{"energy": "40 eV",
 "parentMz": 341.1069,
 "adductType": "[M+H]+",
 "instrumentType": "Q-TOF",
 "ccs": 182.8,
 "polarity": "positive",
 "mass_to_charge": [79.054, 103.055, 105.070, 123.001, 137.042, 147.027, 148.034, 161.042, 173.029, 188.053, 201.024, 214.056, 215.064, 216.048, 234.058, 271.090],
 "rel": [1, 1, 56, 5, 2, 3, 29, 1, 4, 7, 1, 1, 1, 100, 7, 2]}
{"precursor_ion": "C17H17N4O2S+", "fragments": "216.048 C12H10NOS+, 188.053 C11H10NS+, 173.029 C10H7NS+, 123.001 C5H3N2S+, 105.070 C8H9+", "formula": "C17H16N4O2S", "rdbe": "12", "smiles": "Cc1ccc(Cc2nc(C(=O)NC3(c4ncon4)CC3)cs2)cc1"}
